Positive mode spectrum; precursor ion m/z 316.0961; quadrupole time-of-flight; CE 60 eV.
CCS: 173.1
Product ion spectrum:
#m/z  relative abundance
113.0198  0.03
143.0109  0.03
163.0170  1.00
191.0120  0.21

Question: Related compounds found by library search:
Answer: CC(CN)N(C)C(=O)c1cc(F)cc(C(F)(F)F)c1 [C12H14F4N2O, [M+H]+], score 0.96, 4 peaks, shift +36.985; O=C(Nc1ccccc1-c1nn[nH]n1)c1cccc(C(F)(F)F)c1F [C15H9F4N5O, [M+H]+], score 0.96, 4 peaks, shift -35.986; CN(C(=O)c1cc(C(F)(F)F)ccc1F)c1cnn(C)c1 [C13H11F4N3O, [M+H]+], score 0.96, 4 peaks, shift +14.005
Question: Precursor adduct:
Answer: [M+H-NH3]+
Question: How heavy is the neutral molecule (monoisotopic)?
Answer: 332.1148
Question: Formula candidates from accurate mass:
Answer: C11H22ClFN2O6 (+1.0 ppm), C15H16F4N2O2 (+1.8 ppm), C20H16N2O3 (-2.2 ppm), C11H23Cl2FN4O2 (-8.5 ppm), C14H24Cl2F2O2 (+9.7 ppm); 75 CHNOPSFCl formulas within 10 ppm
Question: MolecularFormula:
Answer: C15H16F4N2O2
Question: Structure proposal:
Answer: NC(=O)CN(C(=O)c1ccc(F)c(C(F)(F)F)c1)C1CCCC1
